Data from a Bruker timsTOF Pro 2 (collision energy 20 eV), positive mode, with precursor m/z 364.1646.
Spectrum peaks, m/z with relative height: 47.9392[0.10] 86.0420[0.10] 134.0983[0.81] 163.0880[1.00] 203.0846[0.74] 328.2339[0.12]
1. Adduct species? [M+Na]+
2. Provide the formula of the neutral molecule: C19H23N3O3
3. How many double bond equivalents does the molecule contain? 10
4. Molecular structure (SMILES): CC1CCn2ncc(C(=O)N(Cc3ccccc3)C(C)C(=O)O)c2C1
